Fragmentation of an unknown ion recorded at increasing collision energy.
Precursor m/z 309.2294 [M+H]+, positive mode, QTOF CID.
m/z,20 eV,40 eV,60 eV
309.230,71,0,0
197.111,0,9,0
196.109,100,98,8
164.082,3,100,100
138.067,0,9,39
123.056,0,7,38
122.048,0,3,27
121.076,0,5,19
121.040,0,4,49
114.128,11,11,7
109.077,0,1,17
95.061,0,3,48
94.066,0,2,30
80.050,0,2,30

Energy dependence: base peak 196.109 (C9H14N3O2+) at low CE -> 164.082 (C8H10N3O+) at high CE.
FRAGMENTS	196.109 C9H14N3O2+, 164.082 C8H10N3O+, 138.067 C6H8N3O+, 123.056 C6H7N2O+, 122.048 C6H6N2O+, 121.076 C7H9N2+, 121.040 C6H5N2O+, 114.128 C7H16N+
FORMULA	C16H28N4O2
SMILES	COCCn1nc(C)c(NC(=O)N2CC(C)CC(C)C2)c1C
